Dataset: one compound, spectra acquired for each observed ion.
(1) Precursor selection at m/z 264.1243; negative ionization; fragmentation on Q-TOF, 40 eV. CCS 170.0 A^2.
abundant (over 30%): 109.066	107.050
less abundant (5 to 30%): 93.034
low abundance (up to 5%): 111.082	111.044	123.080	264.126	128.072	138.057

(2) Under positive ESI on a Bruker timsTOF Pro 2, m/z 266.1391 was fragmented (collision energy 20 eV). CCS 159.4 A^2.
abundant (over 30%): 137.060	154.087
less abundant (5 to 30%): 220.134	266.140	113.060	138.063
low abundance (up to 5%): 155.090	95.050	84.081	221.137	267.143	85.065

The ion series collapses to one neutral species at 265.1316 from 264.1243 as [M-H]-; 265.1318 from 266.1391 as [M+H]+.
FORMULA: C14H19NO4
FRAGMENTS: from the [M+H]+ precursor, 220.134 C13H18NO2+; 154.087 C8H12NO2+; 137.060 C8H9O2+; 113.060 C6H9O2+
SMILES: CCc1cc(C)c(C(=O)NC(C)(C(=O)O)C2CC2)o1
